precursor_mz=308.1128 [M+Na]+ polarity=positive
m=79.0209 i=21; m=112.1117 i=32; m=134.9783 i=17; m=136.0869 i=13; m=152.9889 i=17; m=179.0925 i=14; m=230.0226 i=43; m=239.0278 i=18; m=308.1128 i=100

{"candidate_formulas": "C12H20N3O3P (-2.3 ppm), C14H15N5O2 (+3.5 ppm), C10H23NO6S (-3.6 ppm); 10 CHNOPSFCl formulas within 5 ppm", "formula": "C14H15N5O2", "precursor_ion": "C14H15N5NaO2+", "smiles": "C1CC1(COC)Cc1nc(-c2cccn3ncnc23)no1", "instrument": "Orbitrap ID-X", "collision_energy": "NCE 30%"}
